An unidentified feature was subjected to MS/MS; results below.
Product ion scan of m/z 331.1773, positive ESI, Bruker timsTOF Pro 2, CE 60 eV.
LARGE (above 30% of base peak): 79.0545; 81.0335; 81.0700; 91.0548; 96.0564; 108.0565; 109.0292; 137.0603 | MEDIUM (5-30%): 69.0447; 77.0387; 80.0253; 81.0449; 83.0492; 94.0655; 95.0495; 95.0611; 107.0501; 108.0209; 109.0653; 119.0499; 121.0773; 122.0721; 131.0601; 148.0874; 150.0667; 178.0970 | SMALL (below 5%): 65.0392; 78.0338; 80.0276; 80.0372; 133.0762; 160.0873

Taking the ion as [M+H]+, the neutral mass is 331.1773 - 1.0073 = 330.1700 Da.
Mass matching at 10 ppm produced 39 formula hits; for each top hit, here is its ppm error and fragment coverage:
C10H22N10OS +0.4 ppm, 100%
C17H22N4O3 +2.5 ppm, 100%
C11H23N8O2P +5.6 ppm, 100%
C10H19FN10O2 +7.2 ppm, 100%
Equal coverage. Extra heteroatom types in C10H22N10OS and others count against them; C17H22N4O3 stands (+2.5 ppm, RDBE 9).
Reading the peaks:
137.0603 C8H9O2+, loss of C9H14N4O
109.0292 C6H5O2+, loss of C11H18N4O
108.0565 C5H6N3+, loss of C12H17NO3
96.0564 C4H6N3+, loss of C13H17NO3
91.0548 C7H7+, loss of C10H16N4O3
81.0700 C6H9+, loss of C11H14N4O3
79.0545 C6H7+, loss of C11H16N4O3
Spectrum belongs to 2-propyl-N-[(3S,4S)-3-[(pyrimidin-4-yl)amino]oxan-4-yl]furan-3-carboxamide (C17H22N4O3); structure given as CCCc1occc1C(=O)NC1CCOCC1Nc1ccncn1.
